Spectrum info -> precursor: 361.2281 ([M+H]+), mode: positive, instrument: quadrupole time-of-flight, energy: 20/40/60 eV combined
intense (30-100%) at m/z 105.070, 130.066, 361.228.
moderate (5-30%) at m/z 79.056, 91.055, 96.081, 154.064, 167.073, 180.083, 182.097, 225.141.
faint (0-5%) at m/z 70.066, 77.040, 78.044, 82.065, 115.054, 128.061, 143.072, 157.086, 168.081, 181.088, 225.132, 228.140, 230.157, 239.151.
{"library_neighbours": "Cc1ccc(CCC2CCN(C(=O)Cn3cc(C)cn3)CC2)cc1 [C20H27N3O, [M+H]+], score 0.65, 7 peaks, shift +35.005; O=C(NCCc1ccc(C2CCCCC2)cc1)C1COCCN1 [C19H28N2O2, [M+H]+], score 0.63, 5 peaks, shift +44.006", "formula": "C24H28N2O", "smiles": "CC(c1ccccc1)C(O)CN1CCC(c2ccnc3ccccc23)CC1", "name": "3-phenyl-1-[4-(quinolin-4-yl)piperidin-1-yl]butan-2-ol"}
